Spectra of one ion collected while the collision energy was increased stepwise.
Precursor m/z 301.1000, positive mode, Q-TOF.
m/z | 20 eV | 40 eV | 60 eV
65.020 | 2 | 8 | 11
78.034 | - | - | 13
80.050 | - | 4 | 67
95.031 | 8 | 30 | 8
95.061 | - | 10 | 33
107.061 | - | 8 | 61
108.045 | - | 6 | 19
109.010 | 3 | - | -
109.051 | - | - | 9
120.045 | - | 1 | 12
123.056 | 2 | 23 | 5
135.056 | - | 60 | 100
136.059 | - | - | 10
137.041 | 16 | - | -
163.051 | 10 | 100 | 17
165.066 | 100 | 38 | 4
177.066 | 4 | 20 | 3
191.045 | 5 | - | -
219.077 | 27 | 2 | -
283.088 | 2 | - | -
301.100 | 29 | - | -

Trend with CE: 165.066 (C8H9N2O2+) dominant early, 135.056 (C7H7N2O+) dominant late.
1. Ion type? [M+H]+
2. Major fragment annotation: 219.077 C11H11N2O3+, 177.066 C9H9N2O2+, 165.066 C8H9N2O2+, 163.051 C8H7N2O2+, 137.041 C5H7F2O2+, 135.056 C7H7N2O+, 123.056 C6H7N2O+, 120.045 C7H6NO+
3. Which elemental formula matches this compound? C13H14F2N2O4
4. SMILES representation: O=C(CCOCC(F)F)Nc1ccc2c(c1)OCC(=O)N2
